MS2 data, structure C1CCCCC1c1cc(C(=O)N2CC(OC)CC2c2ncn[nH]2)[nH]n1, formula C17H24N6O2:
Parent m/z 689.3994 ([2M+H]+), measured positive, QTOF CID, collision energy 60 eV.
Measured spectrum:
m/z 100.0767: 5 C5H10NO+
m/z 137.0852: 3
m/z 169.1093: 48 C7H13N4O+
m/z 177.1028: 84 C10H13N2O+
m/z 194.1280: 2 C10H16N3O+
m/z 218.1279: 7 C12H16N3O+
m/z 232.1450: 3 C13H18N3O+
m/z 250.1558: 49 C13H20N3O2+
m/z 276.1705: 14 C15H22N3O2+
m/z 313.1774: 3 C16H21N6O+
m/z 345.2031: 100 C17H25N6O2+
